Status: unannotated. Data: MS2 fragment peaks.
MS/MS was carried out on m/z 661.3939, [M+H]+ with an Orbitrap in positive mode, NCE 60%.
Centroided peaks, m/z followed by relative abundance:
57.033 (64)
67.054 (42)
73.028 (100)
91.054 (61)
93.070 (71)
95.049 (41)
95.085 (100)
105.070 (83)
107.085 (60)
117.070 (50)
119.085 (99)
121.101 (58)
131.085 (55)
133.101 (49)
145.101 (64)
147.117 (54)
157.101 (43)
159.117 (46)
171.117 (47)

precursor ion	C37H57O10+
fragments	119.085 C9H11+; 105.070 C8H9+; 95.085 C7H11+; 93.070 C7H9+; 73.028 C3H5O2+
formula	C37H56O10
rdbe	10
smiles	CC(=O)OC1CC23CC24CCC(OC2OCC(O)C(O)C2O)C(C)(C)C4CCC3C2(C)CC3OC4(CC(C)C3C12C)OCC1(C)OC14
